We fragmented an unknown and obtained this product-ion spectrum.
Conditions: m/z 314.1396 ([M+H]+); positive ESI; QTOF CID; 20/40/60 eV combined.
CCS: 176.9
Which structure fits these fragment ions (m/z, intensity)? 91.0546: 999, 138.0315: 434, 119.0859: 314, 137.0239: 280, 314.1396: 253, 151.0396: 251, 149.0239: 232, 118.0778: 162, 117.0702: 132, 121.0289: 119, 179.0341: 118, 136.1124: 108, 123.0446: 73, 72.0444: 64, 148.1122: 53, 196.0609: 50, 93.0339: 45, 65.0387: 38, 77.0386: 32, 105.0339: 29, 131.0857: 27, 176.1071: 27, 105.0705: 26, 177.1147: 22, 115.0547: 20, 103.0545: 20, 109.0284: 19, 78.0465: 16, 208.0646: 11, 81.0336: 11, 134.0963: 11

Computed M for [M+H]+: 314.1396 - 1.0073 = 313.1323
35 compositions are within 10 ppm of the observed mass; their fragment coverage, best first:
C15H20FNO5 -0.7 ppm, 99%
C18H19NO4 +2.9 ppm, 99%
C15H23NO4S -7.8 ppm, 99%
C12H20N5O3P +6.2 ppm, 95%
C11H16FN7O3 +7.8 ppm, 95%
Tie-break: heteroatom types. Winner C18H19NO4 (+2.9 ppm, RDBE 10); runner-up C15H20FNO5 needs more element kinds.
Main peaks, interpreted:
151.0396 C8H7O3+, loss of C10H13NO
149.0239 C8H5O3+, loss of C10H15NO
138.0315 C7H6O3+, loss of C11H14NO
137.0239 C7H5O3+, loss of C11H15NO
121.0289 C7H5O2+, loss of C11H15NO2
119.0859 C9H11+, loss of C9H9NO4
118.0778 C9H10+, loss of C9H10NO4
117.0702 C9H9+, loss of C9H11NO4
91.0546 C7H7+, loss of C11H13NO4; benzyl/tropylium
Product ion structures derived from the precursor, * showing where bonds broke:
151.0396 *COc1ccc2c(c1)OCO2
149.0239 *COc1ccc2c(c1)OCO2
138.0315 *Oc1ccc2c(c1)OCO2
137.0239 *Oc1ccc2c(c1)OCO2
Assigned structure CC(CNC(=O)COc1ccc2c(c1)OCO2)c1ccccc1; molecular formula C18H19NO4.
